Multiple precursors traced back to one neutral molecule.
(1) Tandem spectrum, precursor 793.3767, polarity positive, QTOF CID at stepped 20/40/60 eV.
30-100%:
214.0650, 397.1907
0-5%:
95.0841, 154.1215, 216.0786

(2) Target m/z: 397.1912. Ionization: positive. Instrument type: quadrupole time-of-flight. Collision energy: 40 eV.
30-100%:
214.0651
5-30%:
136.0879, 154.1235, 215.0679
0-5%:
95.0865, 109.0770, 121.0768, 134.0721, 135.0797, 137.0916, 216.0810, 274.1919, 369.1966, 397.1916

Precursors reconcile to 396.1847 from 793.3767 as [2M+H]+, 396.1839 from 397.1912 as [M+H]+.
1. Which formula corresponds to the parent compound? C18H28N4O4S
2. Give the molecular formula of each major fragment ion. from the [M+H]+ precursor, 154.1235 C9H16NO+; 136.0879 C7H10N3+; 121.0768 C7H9N2+
3. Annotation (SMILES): Cn1ncc2c1CCN(S(C)(=O)=O)C2C(=O)N1CCOCC2(CCCC2)C1
